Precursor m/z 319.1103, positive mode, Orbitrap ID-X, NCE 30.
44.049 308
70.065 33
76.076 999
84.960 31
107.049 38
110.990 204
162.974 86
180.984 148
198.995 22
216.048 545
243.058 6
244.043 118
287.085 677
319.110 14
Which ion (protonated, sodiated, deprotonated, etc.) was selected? [M+H]+. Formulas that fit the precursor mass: C14H20FO5P (-0.7 ppm), C16H18N2O3S (-2.5 ppm), C10H17F3N2O6 (-2.7 ppm), C9H18N8OS2 (-4.6 ppm); 34 CHNOPSFCl formulas within 5 ppm. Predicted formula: C16H18N2O3S. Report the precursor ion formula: C16H19N2O3S+. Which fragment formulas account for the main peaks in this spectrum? 287.085 C15H15N2O2S+; 244.043 C13H10NO2S+; 216.048 C12H10NOS+; 110.990 C5H3OS+; 76.076 C3H10NO+; 70.065 C4H8N+; 44.049 C2H6N+. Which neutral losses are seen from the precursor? CH4O (methanol) to 287.085. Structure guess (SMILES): COCCNC(=O)Cc1ccc(NC(=O)c2ccsc2)cc1.
